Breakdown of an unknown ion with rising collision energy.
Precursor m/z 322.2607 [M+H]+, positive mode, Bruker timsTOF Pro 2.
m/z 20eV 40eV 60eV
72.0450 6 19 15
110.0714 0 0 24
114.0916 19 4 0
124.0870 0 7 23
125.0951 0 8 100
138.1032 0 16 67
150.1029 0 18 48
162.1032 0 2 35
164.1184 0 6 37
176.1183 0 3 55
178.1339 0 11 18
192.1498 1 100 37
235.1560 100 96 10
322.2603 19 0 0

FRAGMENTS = 235.1560 C12H19N4O+, 192.1498 C11H18N3+, 178.1339 C10H16N3+, 176.1183 C10H14N3+, 164.1184 C9H14N3+, 162.1032 C9H12N3+, 150.1029 C8H12N3+, 138.1032 C7H12N3+
FORMULA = C17H31N5O
SMILES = CCN(C(=O)N1CCC(Cc2n[nH]c(C(C)C)n2)CC1)C(C)C
